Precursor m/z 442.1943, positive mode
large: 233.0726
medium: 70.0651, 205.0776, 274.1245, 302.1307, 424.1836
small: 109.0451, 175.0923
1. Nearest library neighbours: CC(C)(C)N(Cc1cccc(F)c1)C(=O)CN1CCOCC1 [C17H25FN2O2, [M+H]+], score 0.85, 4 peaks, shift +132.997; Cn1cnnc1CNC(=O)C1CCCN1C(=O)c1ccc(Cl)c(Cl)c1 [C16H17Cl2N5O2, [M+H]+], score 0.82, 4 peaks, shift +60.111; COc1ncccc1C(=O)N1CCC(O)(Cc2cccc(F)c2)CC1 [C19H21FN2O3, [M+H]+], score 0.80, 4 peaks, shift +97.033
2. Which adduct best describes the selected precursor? [M+H]+
3. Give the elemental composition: C24H25F2N3O3
4. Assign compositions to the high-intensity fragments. 424.1836 C24H24F2N3O2+, 233.0726 C12H10FN2O2+, 205.0776 C11H10FN2O+, 70.0651 C4H8N+
5. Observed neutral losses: H2O (water) to 424.1836
6. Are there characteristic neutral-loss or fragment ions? 70.0651 = pyrrolinium (proline/pyrrolidine immonium)
7. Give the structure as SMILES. Cc1cc(-c2noc(CCC(=O)N3CCCC3CC(O)c3ccc(F)cc3)n2)ccc1F
8. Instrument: Orbitrap ID-X
9. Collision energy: NCE 15%
